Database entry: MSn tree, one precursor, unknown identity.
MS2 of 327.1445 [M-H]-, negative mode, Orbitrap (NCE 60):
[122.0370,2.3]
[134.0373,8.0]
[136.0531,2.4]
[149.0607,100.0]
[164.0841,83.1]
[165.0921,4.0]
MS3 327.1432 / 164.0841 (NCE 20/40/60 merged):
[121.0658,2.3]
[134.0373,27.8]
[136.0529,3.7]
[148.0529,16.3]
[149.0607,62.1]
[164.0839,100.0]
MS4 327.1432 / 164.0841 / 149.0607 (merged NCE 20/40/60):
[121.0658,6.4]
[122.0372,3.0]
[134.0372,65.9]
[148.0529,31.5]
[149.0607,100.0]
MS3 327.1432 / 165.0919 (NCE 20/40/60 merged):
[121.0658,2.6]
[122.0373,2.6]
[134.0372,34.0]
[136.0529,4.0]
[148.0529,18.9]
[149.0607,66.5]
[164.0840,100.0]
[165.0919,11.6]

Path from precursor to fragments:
C16H23O7-, minus C6H11O5 gives C10H12O2-, minus CH3 gives C9H9O2-
C16H23O7-, minus C6H10O5 gives C10H13O2-
Q: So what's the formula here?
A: C16H24O7
Q: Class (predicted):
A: Organooxygen compounds / Carbohydrates and carbohydrate conjugates
Q: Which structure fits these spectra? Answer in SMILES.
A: Cc1cc(O)c(C(C)C)cc1OC1OC(CO)C(O)C(O)C1O
Q: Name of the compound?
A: Zataroside B
Q: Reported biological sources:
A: Origanum vulgare, Origanum syriacum
